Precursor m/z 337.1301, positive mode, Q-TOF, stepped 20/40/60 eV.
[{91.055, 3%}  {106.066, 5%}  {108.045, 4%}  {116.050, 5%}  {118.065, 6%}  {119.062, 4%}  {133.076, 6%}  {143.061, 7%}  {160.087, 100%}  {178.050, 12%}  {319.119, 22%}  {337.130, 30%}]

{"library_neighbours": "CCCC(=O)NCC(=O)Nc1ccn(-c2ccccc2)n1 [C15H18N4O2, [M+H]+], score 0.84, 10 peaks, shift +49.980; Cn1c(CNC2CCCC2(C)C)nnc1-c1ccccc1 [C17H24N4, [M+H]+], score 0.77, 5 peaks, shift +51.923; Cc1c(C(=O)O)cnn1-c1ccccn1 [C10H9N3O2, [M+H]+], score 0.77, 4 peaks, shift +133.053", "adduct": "[M+H]+", "candidate_formulas": "C18H16N4O3 (+1.7 ppm), C18H24O2S2 (+3.1 ppm), C15H17F5N2O (-9.8 ppm); 68 CHNOPSFCl formulas within 10 ppm", "formula": "C18H16N4O3", "fragments": "319.119 C18H15N4O2+; 178.050 C9H8NO3+; 160.087 C9H10N3+; 143.061 C9H7N2+; 133.076 C8H9N2+", "smiles": "c1ccccc1-n1ccc(NC(=O)c2cc(NC(C)=O)ccc2O)n1"}
